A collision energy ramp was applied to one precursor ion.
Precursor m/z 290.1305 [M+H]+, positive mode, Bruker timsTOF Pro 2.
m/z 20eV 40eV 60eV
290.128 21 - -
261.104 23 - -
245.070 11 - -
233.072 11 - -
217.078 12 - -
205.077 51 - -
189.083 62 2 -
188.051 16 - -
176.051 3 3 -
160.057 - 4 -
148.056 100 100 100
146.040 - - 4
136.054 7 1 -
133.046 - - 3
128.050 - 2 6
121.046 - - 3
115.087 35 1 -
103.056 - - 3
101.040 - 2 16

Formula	C15H16FN3O2
Smiles	CCN1CN(C(=O)Cc2c[nH]c3ccc(F)cc23)CC1=O
Name	3-ethyl-1-[2-(5-fluoro-1H-indol-3-yl)acetyl]imidazolidin-4-one
